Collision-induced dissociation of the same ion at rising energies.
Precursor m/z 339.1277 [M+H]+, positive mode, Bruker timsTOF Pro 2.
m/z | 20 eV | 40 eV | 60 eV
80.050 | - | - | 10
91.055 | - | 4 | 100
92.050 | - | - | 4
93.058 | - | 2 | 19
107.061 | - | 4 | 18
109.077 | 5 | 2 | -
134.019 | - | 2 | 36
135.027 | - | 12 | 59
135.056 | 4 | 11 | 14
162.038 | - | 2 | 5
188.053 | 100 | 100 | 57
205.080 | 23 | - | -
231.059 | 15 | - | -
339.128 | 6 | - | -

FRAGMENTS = 231.059 C12H11N2OS+; 205.080 C11H13N2S+; 188.053 C11H10NS+; 135.056 C7H7N2O+; 107.061 C6H7N2+; 93.058 C6H7N+; 80.050 C5H6N+
FORMULA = C18H18N4OS
SMILES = c1ccccc1-c1csc(C(C)NC(=O)NCc2ccncc2)n1
